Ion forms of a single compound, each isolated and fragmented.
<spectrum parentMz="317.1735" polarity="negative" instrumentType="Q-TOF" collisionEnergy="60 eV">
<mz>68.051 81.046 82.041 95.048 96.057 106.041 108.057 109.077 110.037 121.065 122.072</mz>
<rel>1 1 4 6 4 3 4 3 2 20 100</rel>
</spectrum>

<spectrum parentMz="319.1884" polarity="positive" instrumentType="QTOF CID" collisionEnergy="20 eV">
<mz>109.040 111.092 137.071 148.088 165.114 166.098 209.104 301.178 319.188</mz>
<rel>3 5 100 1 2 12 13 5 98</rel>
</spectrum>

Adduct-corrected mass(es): 318.1808 from 317.1735 as [M-H]-; 318.1811 from 319.1884 as [M+H]+.
Q: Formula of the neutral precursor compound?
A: C15H22N6O2
Q: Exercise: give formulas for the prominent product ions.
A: from the [M+H]+ precursor, 301.178 C15H21N6O+, 209.104 C9H13N4O2+, 166.098 C8H12N3O+, 137.071 C7H9N2O+, 111.092 C6H11N2+
Q: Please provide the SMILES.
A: CCn1cc(C(=O)NCC2CCC(c3nc(C)n[nH]3)O2)c(C)n1
Q: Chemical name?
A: 1-ethyl-3-methyl-N-{[(2R,5S)-5-(3-methyl-1H-1,2,4-triazol-5-yl)oxolan-2-yl]methyl}-1H-pyrazole-4-carboxamide
